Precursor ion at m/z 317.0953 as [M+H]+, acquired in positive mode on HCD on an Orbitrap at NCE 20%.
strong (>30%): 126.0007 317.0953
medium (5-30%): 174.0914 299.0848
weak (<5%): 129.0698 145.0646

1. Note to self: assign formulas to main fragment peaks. 299.0848 C16H15N2O2S+; 174.0914 C11H12NO+; 129.0698 C10H9+; 126.0007 C5H4NOS+
2. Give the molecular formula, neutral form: C16H16N2O3S
3. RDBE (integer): 10
4. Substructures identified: carboxylic acid; amide; benzene ring; pyrrolidine; thiazole
5. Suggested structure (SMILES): Cc1ncsc1C(=O)N1CC(C(=O)O)C(c2ccccc2)C1
